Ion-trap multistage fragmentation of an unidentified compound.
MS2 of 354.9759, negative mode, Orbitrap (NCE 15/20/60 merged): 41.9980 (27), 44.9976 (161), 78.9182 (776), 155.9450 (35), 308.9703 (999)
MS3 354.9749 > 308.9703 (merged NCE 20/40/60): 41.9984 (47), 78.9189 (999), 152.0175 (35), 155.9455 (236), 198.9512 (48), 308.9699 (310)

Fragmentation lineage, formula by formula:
C13H12BrN2O3S- -(CH2O2)-> C12H10BrN2OS-
Adduct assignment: [M+HCOO]-
Elemental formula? C12H11BrN2OS
Compound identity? 5-bromo-N-[2-(2-thienyl)ethyl]nicotinamide
Give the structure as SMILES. O=C(NCCc1cccs1)c1cncc(Br)c1
